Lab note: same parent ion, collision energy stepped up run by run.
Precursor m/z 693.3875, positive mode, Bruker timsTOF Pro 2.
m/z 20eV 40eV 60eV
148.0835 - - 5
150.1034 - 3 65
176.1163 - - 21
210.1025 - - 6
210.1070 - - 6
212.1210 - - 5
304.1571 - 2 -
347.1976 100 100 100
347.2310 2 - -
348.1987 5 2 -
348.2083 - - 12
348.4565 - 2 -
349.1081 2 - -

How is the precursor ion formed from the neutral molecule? [2M+H]+
What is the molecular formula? C20H22N6
Tentative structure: Cc1ccc(N2CCCN(c3ccnc(-c4ccccc4)n3)CC2)nn1
